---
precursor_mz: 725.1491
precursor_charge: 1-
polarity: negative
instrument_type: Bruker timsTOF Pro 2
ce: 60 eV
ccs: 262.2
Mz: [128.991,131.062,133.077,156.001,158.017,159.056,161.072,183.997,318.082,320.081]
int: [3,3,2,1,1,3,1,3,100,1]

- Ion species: [2M-H]-
- what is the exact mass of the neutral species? 363.0786
- From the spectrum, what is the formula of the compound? C17H15ClFN3O3
- Which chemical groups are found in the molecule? carboxylic acid, amide, benzene ring, pyrimidine, aryl fluoride, aryl chloride
- Structure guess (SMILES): O=C(NC(C(=O)O)c1ccc(Cl)c(F)c1)C1CCc2ncncc2C1
